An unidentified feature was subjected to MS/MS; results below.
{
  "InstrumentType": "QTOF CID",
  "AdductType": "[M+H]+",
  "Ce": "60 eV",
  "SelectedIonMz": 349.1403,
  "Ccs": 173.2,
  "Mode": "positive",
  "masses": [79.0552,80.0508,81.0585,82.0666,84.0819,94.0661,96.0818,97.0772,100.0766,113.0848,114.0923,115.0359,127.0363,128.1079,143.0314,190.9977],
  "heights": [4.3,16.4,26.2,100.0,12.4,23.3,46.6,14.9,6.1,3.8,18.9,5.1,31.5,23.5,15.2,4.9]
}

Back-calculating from [M+H]+, 349.1403 - 1.0073 yields a neutral mass of 348.1330 Da.
Mass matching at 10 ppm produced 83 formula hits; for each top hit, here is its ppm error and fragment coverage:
C18H24N2OS2 +0.1 ppm, 97%
C18H16N6O2 -1.3 ppm, 97%
C13H16F4N6O +2.4 ppm, 99%
C17H20N2O6 +2.5 ppm, 99%
C15H22F2N2O3S +3.2 ppm, 99%
The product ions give C15H22F2N2O3S and C17H20N2O6 the same support; formula: C15H22F2N2O3S (+3.2 ppm, RDBE 5).
Breaking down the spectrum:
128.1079 C7H14NO+, loss of C8H9F2NO2S
127.0363 C7H5F2+, loss of C8H18N2O3S
96.0818 C6H10N+, loss of C9H13F2NO3S
82.0666 C5H8N+, loss of C10H15F2NO3S
81.0585 C5H7N+, loss of C10H16F2NO3S
Our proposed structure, COC1CC(CN(C)S(=O)(=O)c2cc(C)c(F)cc2F)N(C)C1, matches the formula C15H22F2N2O3S.
